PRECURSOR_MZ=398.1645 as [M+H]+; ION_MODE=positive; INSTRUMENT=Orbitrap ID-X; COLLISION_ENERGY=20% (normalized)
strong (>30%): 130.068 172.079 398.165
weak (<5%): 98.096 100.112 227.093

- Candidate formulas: C20H23N5O2S (-0.1 ppm), C19H25ClFN3O3 (+0.9 ppm), C15H24ClN9S (+2.1 ppm), C17H21F2N5O4 (+2.7 ppm), C15H18F3N9O (-3.6 ppm); 53 CHNOPSFCl formulas within 5 ppm
- What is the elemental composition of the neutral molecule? C20H23N5O2S
- Tentative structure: COc1ccc(-c2nnc3ccc(SCC(=O)N4CCC(C)CC4)nn23)cc1
